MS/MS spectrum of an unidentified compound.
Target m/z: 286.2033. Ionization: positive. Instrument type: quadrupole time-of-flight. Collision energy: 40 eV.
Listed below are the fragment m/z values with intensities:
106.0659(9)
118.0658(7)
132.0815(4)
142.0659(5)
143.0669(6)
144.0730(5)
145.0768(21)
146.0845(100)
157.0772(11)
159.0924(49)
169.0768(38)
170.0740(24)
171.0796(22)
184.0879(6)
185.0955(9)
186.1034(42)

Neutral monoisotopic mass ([M+H]+): 286.2033 - 1.0073 = 285.1960 Da
Formula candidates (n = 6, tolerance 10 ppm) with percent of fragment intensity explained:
C13H24FN5O -1.6 ppm, 30%
C16H23N5 +2.4 ppm, 90%
C15H28ClN3 -4.0 ppm, 7%
C10H25F2N5O2 -5.6 ppm, 7%
C13H27N5S -9.4 ppm, 3%
Of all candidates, C16H23N5 explains the product ions best (+2.4 ppm, RDBE 8).
Breaking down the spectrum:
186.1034 C11H12N3+, loss of C5H12N2
185.0955 C11H11N3+, loss of C5H13N2
171.0796 C10H9N3+, loss of C6H15N2
170.0740 C10H8N3+, loss of C6H16N2
169.0768 C11H9N2+, loss of C5H15N3
159.0924 C10H11N2+, loss of C6H13N3
157.0772 C10H9N2+, loss of C6H15N3
146.0845 C9H10N2+, loss of C7H14N3
145.0768 C9H9N2+, loss of C7H15N3
These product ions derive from CN1CCN(Cc2cccc(NCc3cc[nH]n3)c2)CC1, molecular formula C16H23N5.
